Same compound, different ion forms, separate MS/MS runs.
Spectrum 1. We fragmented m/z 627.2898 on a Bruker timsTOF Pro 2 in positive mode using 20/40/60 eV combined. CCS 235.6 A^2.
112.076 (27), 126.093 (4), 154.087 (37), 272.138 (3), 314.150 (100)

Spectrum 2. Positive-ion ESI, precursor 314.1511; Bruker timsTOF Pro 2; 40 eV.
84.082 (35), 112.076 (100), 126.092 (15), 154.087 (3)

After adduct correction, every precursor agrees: 313.1413 from 627.2898 as [2M+H]+; 313.1438 from 314.1511 as [M+H]+.
1. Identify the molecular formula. C17H19N3O3
2. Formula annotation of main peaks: from the [2M+H]+ precursor, 314.150 C17H20N3O3+; 126.093 C7H12NO+; 112.076 C6H10NO+
3. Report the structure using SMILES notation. CC(=O)N1CCCC(c2nc(-c3ccc4c(c3)CCO4)no2)C1
